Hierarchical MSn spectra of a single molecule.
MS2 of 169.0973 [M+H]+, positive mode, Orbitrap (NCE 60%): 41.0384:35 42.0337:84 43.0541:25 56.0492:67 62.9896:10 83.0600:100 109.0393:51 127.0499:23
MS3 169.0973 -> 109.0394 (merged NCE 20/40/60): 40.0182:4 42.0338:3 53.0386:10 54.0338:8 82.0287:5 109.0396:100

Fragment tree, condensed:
C8H13N2O2+ -(C3H8O)-> C5H5N2O+
Formula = C8H12N2O2
Smiles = Cc1nn(C(C)C)cc1C(=O)O
